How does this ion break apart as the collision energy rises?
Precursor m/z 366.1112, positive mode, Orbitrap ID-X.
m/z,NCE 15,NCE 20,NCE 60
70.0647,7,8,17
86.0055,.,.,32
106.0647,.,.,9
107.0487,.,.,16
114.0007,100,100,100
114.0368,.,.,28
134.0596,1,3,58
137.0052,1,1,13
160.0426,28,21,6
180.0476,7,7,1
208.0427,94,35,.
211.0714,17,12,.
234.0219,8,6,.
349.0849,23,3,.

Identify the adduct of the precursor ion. [M+H]+
Determine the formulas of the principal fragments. 349.0849 C16H17N2O5S+, 211.0714 C9H11N2O4+, 208.0427 C10H10NO2S+, 160.0426 C6H10NO2S+, 137.0052 C7H5OS+, 134.0596 C8H8NO+, 114.0368 C5H8NS+, 114.0007 C4H4NOS+
What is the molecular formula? C16H19N3O5S
Compound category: Beta lactams
Natural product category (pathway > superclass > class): Amino acids and Peptides / β-lactams / Penicillins
Resolved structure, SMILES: CC1(C)SC2C(NC(=O)C(N)c3ccc(O)cc3)C(=O)N2C1C(=O)O
What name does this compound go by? amoxicillin
Taxa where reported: Podophyllum peltatum, Arundo donax
